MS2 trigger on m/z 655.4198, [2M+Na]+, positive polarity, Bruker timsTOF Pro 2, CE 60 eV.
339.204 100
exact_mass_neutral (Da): 316.2151. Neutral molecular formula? C19H28N2O2. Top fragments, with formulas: 339.204 C19H28N2NaO2+.
